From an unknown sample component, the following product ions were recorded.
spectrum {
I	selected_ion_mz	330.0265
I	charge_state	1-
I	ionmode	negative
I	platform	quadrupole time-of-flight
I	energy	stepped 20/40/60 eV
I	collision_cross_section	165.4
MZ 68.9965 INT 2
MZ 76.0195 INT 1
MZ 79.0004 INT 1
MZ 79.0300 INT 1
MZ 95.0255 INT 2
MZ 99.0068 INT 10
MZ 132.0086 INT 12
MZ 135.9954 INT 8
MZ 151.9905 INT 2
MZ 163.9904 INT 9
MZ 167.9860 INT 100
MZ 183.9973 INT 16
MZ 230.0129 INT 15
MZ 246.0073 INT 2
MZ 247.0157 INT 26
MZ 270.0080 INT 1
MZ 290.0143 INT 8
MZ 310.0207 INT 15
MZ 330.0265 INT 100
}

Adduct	[M-H]-
Neutral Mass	331.0335
Precursor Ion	C13H8ClF3N3O2-
Fragments	310.0207 C13H7ClF2N3O2-, 230.0129 C11H5ClN3O-, 183.9973 C8H4ClFNO-, 167.9860 C7H3ClNO2-, 163.9904 C8H3ClNO-, 135.9954 C7H3ClN-, 132.0086 C7H2NO2-, 99.0068 C2H2F3O-
Neutral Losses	FH (hydrogen fluoride) to 310.0207
Formula	C13H9ClF3N3O2
Rdbe	9
Groups	amide, benzene ring, trifluoromethyl, aryl chloride
Smiles	O=C(Nc1ccc(Cl)cc1OCC(F)(F)F)c1ccnnc1
